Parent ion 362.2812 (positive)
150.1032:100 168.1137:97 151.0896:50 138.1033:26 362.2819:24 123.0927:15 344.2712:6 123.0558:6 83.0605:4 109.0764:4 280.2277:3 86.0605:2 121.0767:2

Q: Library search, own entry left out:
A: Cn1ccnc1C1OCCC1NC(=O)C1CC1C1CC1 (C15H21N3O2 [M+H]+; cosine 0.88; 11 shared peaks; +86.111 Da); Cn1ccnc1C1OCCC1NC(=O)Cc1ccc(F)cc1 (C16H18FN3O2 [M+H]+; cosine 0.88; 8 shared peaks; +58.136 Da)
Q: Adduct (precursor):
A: [M+H]+
Q: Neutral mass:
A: 361.2729
Q: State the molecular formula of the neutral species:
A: C21H35N3O2
Q: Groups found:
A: amide, imidazole
Q: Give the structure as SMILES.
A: CCC(C)(C)C1CCC(CC(=O)NC2CCOC2c2nccn2C)CC1
Q: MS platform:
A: Bruker timsTOF Pro 2
Q: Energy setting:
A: 40 eV
Q: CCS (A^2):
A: 201.2
